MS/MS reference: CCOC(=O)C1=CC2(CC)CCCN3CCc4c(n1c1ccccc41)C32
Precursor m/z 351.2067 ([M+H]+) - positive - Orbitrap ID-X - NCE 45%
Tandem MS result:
strong, over 30%: 236.1440 [C17H18N+] 266.1183 [C17H16NO2+] 280.1341 [C18H18NO2+] 294.1498 [C19H20NO2+] 308.1654 [C20H22NO2+]
medium, 5 to 30%: 222.1283 [C16H16N+] 234.1281 [C17H16N+] 235.1358 [C17H17N+] 248.1431 [C18H18N+] 250.1586 [C18H20N+] 253.1096 [C16H15NO2+] 277.1714 [C19H21N2+] 279.1263 [C18H17NO2+] 279.1866 [C19H23N2+] 281.1412 [C18H19NO2+] 282.1498 [C18H20NO2+] 306.1489 [C20H20NO2+] 322.1785 323.1762 [C20H23N2O2+] 351.2076 [C22H27N2O2+]
